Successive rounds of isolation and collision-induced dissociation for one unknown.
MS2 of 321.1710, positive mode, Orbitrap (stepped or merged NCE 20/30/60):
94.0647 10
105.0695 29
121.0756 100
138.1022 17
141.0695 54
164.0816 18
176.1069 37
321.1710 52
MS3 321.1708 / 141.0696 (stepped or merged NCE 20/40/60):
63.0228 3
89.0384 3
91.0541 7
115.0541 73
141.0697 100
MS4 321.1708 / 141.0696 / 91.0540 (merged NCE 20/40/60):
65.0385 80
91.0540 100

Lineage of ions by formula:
C19H21N4O+, minus C8H12N4O gives C11H9+, minus C4H2 gives C7H7+
Question: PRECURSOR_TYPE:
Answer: [M+H]+
Question: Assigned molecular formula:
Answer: C19H20N4O
Question: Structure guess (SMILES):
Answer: O=C(NCc1cccc2ccccc12)NC1CCn2nccc2C1
